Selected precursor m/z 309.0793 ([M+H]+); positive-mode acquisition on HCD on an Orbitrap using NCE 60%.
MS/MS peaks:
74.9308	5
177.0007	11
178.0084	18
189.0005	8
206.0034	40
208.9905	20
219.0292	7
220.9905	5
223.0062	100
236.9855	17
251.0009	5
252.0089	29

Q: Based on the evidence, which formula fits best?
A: C15H16O5S
Q: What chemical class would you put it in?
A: Isothiochromenes
Q: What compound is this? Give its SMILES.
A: COc1ccc2cc(C(=O)OC(C)C)sc(=O)c2c1OC
